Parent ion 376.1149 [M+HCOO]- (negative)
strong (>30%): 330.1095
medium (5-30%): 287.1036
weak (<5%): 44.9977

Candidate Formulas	C16H17N3O5 (-0.4 ppm), C10H18N7O4P (+2.7 ppm), C10H23Cl2N5O3 (-3.3 ppm), C11H17F4N3O4 (+3.6 ppm), C17H18FN3OS (+3.7 ppm); 26 CHNOPSFCl formulas within 5 ppm
Formula	C16H17N3O5
Fragments	330.1095 C16H16N3O5-, 287.1036 C15H15N2O4-
Smiles	C1(CO)OC(n2ccc(NC(=O)c3ccccc3)nc2=O)CC1O
Name	N4-Benzoyl-2'-deoxycytidine
Instrument	Orbitrap ID-X
Collision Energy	NCE 20%
